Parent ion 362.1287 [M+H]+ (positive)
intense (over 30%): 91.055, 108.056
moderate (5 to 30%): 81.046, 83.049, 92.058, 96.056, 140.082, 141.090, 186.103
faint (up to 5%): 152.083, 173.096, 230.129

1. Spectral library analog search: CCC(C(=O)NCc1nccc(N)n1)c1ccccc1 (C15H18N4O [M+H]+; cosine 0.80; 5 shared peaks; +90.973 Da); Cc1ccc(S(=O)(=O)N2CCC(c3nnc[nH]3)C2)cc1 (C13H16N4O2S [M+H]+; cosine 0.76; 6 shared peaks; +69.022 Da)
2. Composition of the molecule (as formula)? C16H19N5O3S
3. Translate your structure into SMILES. COCCn1ccc(NS(=O)(=O)c2cnn(Cc3ccccc3)c2)n1
4. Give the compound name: 1-benzyl-N-[1-(2-methoxyethyl)-1H-pyrazol-3-yl]-1H-pyrazole-4-sulfonamide
5. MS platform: Bruker timsTOF Pro 2
6. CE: 40 eV
7. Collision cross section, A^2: 185.4
